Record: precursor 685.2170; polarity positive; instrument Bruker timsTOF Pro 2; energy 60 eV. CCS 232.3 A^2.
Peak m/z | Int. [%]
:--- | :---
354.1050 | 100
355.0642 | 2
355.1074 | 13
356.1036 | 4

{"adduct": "[2M+Na]+", "formula": "C14H16F3N3O3", "rdbe": "7"}
